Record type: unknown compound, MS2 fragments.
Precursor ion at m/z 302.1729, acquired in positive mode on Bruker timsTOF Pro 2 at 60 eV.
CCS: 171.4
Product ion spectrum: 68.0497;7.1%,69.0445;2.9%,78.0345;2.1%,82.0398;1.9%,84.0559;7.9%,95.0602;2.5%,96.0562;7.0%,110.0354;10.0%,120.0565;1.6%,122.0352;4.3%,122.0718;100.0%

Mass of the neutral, [M+H]+ basis: 302.1729 - 1.0073 = 301.1656 Da
Candidates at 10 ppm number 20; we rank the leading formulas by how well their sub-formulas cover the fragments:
C14H19N7O +1.7 ppm, 100%
C11H20FN7O2 -2.1 ppm, 100%
C12H24N5O2P -3.8 ppm, 100%
C11H23N7OS -9.5 ppm, 100%
C13H23N3O5 +6.2 ppm, 96%
Fragment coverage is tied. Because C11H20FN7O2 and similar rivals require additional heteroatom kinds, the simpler C14H19N7O is chosen (+1.7 ppm; RDBE 9).
Which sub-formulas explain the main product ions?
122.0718 C6H8N3+, loss of C8H12N4O
110.0354 C4H4N3O+, loss of C10H16N4
96.0562 C4H6N3+, loss of C10H14N4O
84.0559 C3H6N3+, loss of C11H14N4O
68.0497 C4H6N+, loss of C10H14N6O
The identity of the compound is O=C(Nc1ccnn1C1CCC1)NC1CCCn2ncnc21, formula C14H19N7O.
